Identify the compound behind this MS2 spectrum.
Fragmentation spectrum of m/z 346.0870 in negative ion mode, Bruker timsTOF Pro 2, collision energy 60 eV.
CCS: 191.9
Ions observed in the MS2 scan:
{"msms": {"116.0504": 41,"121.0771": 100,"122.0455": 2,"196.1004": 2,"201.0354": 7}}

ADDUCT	[M-H]-
FORMULA	C16H17N3O4S
SMILES	Cn1nc(C2CC2)cc1S(=O)(=O)N1c2ccccc2CC1C(=O)O
